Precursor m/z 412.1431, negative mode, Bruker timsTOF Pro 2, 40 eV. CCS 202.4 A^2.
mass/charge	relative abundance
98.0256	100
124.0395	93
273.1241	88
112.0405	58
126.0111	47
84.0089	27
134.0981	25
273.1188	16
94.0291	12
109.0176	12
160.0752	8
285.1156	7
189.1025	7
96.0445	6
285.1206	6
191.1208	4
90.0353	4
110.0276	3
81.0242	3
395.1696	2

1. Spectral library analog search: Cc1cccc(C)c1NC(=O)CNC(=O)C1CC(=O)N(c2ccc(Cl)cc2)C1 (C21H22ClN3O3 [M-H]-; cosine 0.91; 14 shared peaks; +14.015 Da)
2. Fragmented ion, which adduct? [M-H]-
3. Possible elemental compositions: C17H29F2NO4S2 (-0.6 ppm), C22H24ClN3O3 (-0.6 ppm), C17H30ClFNO5P (-7.4 ppm), C10H23F4N7O4S (+8.6 ppm); 141 CHNOPSFCl formulas within 10 ppm
4. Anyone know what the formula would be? C22H24ClN3O3
5. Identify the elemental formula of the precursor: C22H23ClN3O3-
6. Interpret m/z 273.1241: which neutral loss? C7H6ClN
7. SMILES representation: Cc1cc(C)c(NC(=O)CNC(=O)C2CC(=O)N(c3ccccc3Cl)C2)c(C)c1
8. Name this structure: 2-{[1-(2-chlorophenyl)-5-oxopyrrolidin-3-yl]formamido}-N-(2,4,6-trimethylphenyl)acetamide
